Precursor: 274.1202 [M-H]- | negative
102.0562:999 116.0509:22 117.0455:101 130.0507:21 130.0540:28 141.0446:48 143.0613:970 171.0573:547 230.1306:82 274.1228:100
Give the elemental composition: C14H17N3O3. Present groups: carboxylic acid; amide; benzene ring; imidazole. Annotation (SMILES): CC(C(=O)O)N(C)C(=O)CCc1nc2ccccc2[nH]1. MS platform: Bruker timsTOF Pro 2. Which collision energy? 20/40/60 eV combined. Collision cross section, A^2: 163.1.
